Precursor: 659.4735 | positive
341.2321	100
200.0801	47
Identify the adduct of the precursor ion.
[2M+Na]+
Candidate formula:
C18H30N4O
Assign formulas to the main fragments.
341.2321 C18H30N4NaO+; 200.0801 C9H11N3NaO+
Canonical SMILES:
C1(C(C)C)CN(C(=O)NCc2cn3c(n2)CCCC3)C1C(C)C
Which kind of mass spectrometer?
Bruker timsTOF Pro 2
Collision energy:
60 eV
Collision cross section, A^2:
265.5
